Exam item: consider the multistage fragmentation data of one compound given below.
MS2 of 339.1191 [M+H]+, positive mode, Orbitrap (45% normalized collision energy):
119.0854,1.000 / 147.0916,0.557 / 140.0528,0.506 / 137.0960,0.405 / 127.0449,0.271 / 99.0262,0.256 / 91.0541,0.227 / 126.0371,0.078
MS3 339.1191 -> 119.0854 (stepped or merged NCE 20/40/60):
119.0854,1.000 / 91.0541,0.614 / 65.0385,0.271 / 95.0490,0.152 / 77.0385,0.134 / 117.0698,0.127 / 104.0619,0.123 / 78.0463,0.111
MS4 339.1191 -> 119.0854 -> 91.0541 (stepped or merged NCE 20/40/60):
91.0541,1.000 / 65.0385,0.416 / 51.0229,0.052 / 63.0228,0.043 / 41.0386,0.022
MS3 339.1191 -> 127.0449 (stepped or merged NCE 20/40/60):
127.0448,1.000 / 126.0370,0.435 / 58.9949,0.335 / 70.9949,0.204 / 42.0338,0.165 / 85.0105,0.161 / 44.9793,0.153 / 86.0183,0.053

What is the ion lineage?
C16H23N2O2S2+ -(C7H12N2O2S2)-> C9H11+ -(C2H4)-> C7H7+
C16H23N2O2S2+ -(C10H14NO2S)-> C6H9NS+
Which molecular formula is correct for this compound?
C16H22N2O2S2
Structure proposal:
Cc1nc(C)c(CCNS(=O)(=O)c2cc(C)c(C)cc2C)s1
